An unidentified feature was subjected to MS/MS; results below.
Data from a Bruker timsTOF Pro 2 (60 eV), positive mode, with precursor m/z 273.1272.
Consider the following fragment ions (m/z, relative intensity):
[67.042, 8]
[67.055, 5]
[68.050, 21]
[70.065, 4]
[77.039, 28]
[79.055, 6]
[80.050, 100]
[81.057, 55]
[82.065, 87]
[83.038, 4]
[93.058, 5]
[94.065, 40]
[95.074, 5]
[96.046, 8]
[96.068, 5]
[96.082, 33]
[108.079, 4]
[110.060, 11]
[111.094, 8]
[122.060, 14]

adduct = [M+H]+
precursor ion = C12H21N2O3S+
formula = C12H20N2O3S
rdbe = 4
groups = sulfonamide
smiles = Cc1noc(C)c1CC(C)NS(=O)(=O)C1CCC1
name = N-[1-(3,5-dimethyl-1,2-oxazol-4-yl)propan-2-yl]cyclobutanesulfonamide
